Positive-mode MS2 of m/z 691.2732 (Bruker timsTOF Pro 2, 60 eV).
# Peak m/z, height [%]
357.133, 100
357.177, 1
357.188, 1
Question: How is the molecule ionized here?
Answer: [2M+Na]+
Question: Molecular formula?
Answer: C19H18N4O2
